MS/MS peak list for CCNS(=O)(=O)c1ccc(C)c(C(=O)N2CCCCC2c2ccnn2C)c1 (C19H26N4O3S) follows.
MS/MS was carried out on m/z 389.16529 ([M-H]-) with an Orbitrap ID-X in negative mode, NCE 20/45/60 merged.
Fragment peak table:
strong (>30%): 108.01199 [C2H6NO2S-] 389.16540 [C19H25N4O3S-]
medium (5-30%): 63.96196 [O2S-] 64.96976 [HO2S-] 198.05871 [C9H12NO2S-]
weak (<5%): 54.03442 [C3H4N-] 81.04530 [C4H5N2-] 154.00889 190.09793 [C10H12N3O-] 197.05090 307.11182 [C15H19N2O3S-] 387.14999
